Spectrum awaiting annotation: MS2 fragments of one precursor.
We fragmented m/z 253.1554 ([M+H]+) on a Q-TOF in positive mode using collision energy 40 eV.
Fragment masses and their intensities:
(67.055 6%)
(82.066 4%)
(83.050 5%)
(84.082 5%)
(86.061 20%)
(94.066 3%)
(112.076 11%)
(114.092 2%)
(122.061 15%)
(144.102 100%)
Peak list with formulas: 144.102 C7H14NO2+; 122.061 C7H8NO+; 112.076 C6H10NO+; 86.061 C4H8NO+; 67.055 C5H7+
Deduce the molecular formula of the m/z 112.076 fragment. C6H10NO+
Molecular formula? C13H20N2O3
How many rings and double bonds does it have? 5
Structure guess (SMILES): C1(CO)CC(OC)CN1Cc1ncc(C2CC2)o1
